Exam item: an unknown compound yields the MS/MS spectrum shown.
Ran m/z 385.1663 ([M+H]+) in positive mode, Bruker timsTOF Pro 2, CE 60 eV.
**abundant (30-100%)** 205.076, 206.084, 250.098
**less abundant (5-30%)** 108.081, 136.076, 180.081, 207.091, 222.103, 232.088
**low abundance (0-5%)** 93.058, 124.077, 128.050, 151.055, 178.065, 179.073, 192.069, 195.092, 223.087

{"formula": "C23H20N4O2", "smiles": "Cc1cc(C)c(CNC(=O)c2cc(-c3ccncc3)nc3ccccc23)c(=O)[nH]1"}
